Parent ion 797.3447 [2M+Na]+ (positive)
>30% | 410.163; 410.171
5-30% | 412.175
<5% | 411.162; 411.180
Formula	C18H24F3N3O3
Precursor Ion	C36H48F6N6NaO6+
Rdbe	7
Instrument	Bruker timsTOF Pro 2
Collision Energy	40 eV
Ccs	272.5
